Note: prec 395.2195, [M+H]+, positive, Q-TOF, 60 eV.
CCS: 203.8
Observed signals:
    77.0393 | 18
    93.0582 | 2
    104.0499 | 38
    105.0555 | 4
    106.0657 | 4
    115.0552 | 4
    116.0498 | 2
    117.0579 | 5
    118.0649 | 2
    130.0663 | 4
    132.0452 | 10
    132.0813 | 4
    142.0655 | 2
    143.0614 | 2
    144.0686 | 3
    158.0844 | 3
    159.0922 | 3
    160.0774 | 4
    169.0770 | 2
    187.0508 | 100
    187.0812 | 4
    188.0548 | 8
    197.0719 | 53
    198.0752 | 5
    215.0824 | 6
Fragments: 215.0824 C12H11N2O2+, 197.0719 C12H9N2O+, 187.0508 C10H7N2O2+, 144.0686 C9H8N2+, 77.0393 C6H5+
Formula: C21H26N6O2
Smiles: CCOc1cn(-c2ccccc2)nc1C(=O)N1CCC(c2n[nH]c(CC)n2)CC1
